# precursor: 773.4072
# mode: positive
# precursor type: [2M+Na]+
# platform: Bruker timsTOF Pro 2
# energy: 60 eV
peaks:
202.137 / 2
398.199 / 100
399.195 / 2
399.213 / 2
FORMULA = C19H29N5OS
FRAGMENTS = 398.199 C19H29N5NaOS+
SMILES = CCn1cc(C2CCN(C(=O)NCCc3csc(C(C)C)n3)CC2)cn1
